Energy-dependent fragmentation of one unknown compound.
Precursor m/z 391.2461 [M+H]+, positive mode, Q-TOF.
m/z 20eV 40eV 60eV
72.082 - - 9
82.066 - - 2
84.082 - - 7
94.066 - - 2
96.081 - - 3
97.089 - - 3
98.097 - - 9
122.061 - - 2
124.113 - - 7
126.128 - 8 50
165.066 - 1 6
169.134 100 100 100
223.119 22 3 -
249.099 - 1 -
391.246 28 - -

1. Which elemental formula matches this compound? C19H30N6O3
2. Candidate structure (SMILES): CCN1CCC(CNC(=O)N2CC(N3CC(c4nc(C)no4)CC3=O)C2)CC1
